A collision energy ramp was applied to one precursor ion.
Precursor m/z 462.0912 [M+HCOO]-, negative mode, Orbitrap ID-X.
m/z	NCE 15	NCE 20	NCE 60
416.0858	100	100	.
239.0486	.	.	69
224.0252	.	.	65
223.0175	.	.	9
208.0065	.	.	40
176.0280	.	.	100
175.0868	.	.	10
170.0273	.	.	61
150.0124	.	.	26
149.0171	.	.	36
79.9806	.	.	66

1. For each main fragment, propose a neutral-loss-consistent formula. 416.0858 C18H18N5O3S2-; 239.0486 C10H11N2O3S-; 170.0273 C7H8NO2S-; 79.9806 H2NO2S-
2. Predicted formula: C18H19N5O3S2
3. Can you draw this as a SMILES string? c1(C)ccc(S(N)(=O)=O)cc1C(=O)N1CCN(c2ncnc3sccc23)CC1
